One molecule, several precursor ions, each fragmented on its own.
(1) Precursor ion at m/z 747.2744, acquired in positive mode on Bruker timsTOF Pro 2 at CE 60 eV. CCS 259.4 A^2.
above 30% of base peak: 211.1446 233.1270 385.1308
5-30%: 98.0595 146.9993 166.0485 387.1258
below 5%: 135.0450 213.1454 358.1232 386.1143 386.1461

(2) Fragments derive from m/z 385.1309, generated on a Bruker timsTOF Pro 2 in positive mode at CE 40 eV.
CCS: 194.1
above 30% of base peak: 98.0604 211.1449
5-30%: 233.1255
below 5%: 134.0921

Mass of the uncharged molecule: 362.1426 from 747.2744 as [2M+Na]+; 362.1417 from 385.1309 as [M+Na]+.
{"formula": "C17H22N4O3S", "fragments": "from the [2M+Na]+ precursor, 385.1308 C17H22N4NaO3S+; 146.9993 C5H4N2NaS+; 98.0595 C5H8NO+", "smiles": "O=C(CN1CCOCC1c1nc(-c2cccs2)no1)NCC1CCC1"}
